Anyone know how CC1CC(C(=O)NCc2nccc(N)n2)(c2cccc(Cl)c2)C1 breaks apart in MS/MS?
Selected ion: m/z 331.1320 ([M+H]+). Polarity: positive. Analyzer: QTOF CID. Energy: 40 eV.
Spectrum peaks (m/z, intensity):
(108.056 28) (C5H6N3+)
(115.055 91) (C9H7+)
(116.062 76) (C9H8+)
(125.016 228) (C7H6Cl+)
(125.082 70) (C5H9N4+)
(128.062 129) (C10H8+)
(129.070 368) (C10H9+)
(135.067 35) (C6H7N4+)
(137.016 44) (C8H6Cl+)
(139.031 64) (C8H8Cl+)
(142.078 26) (C11H10+)
(143.086 441) (C11H11+)
(144.094 1000) (C11H12+)
(151.031 499) (C9H8Cl+)
(164.039 50) (C10H9Cl+)
(177.047 30) (C11H10Cl+)
(179.063 782) (C11H12Cl+)
